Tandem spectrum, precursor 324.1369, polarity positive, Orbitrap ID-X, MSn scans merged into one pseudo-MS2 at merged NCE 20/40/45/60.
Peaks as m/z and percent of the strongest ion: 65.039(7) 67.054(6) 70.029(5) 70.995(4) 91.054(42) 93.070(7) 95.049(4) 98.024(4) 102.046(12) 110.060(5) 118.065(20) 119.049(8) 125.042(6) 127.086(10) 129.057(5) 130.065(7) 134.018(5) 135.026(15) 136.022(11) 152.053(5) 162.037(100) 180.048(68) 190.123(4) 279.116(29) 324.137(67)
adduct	[M+H]+
precursor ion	C15H22N3O3S+
formula	C15H21N3O3S
smiles	NC(=O)C1(O)CCN(C(=O)c2scnc2C2CCCC2)CC1
name	1-(4-cyclopentyl-1,3-thiazole-5-carbonyl)-4-hydroxypiperidine-4-carboxamide
